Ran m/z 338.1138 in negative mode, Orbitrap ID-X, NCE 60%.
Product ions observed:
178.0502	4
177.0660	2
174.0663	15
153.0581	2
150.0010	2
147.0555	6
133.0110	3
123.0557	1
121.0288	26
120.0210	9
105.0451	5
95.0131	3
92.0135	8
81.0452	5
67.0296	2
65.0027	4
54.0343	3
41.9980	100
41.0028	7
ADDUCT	[M-H]-
NEUTRAL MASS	339.1219
FORMULA	C18H17N3O4
SMILES	COC(=O)c1ccc(C(=O)NCc2ccc(-c3ccnn3C)o2)cc1
